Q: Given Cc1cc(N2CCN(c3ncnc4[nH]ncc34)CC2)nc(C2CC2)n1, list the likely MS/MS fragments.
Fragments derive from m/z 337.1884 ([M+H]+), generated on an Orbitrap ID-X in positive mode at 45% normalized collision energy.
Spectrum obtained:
150.1022 3 C8H12N3+
162.0770 10 C7H8N5+
176.1180 18 C10H14N3+
188.0928 100 C9H10N5+
202.1336 4 C12H16N3+
337.1881 12 C17H21N8+
